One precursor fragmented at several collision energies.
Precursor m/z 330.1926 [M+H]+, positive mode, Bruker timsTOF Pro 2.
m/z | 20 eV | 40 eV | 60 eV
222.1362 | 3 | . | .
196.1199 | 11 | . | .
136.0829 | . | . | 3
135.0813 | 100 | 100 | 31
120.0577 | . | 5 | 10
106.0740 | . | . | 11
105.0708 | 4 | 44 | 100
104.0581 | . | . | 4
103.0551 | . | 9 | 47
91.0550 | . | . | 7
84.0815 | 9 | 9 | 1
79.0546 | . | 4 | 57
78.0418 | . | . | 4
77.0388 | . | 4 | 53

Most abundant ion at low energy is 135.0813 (C9H11O+); at high energy it is 105.0708 (C8H9+).
fragments	196.1199 C8H14N5O+, 135.0813 C9H11O+, 105.0708 C8H9+, 103.0551 C8H7+, 79.0546 C6H7+, 77.0388 C6H5+
formula	C17H23N5O2
smiles	CC(NC(=O)c1cn(C2CCNCC2)nn1)c1ccccc1OC
name	N-[1-(2-methoxyphenyl)ethyl]-1-(piperidin-4-yl)-1H-1,2,3-triazole-4-carboxamide
